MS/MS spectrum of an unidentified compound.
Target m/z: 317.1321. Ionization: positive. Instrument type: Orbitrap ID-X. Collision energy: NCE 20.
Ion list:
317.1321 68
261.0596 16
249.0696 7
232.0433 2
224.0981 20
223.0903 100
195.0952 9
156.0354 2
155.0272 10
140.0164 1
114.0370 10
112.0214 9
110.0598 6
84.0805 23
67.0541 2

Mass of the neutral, [M+H]+ basis: 317.1321 - 1.0073 = 316.1248 Da
Candidate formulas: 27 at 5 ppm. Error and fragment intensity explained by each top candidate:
C8H22FN6O2PS +0.5 ppm, 88%
C17H20N2O2S +0.9 ppm, 93%
C14H21FN2O3S -2.7 ppm, 89%
C12H21ClN6S +3.6 ppm, 89%
The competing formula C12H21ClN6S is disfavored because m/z 110.0598, explained by C17H20N2O2S as C6H8NO+, is not a subformula ion of it.
Fragment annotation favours C17H20N2O2S, with a +0.9 ppm error and RDBE of 9.
Subformula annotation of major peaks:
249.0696 C12H13N2O2S+, loss of C5H8
224.0981 C11H16N2OS+, loss of C6H5O
223.0903 C11H15N2OS+, loss of C6H6O
195.0952 C10H15N2S+, loss of C7H6O2
155.0272 C6H7N2OS+, loss of C11H14O
114.0370 C5H8NS+, loss of C12H13NO2
112.0214 C5H6NS+, loss of C12H15NO2
110.0598 C6H8NO+, loss of C11H13NOS
84.0805 C5H10N+, loss of C12H11NO2S
Matched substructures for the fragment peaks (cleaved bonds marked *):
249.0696 *NC(=O)c1sc(COc2ccccc2)nc1C
224.0981 *Cc1nc(C)c(C(=O)NC2CCCC2)s1
223.0903 *Cc1nc(C)c(C(=O)NC2CCCC2)s1
155.0272 *Cc1nc(C)c(C(=O)N*)s1
The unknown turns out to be N-cyclopentyl-4-methyl-2-(phenoxymethyl)-1,3-thiazole-5-carboxamide; its formula is C17H20N2O2S and its SMILES is c1cccc(OCc2nc(C)c(C(=O)NC3CCCC3)s2)c1.
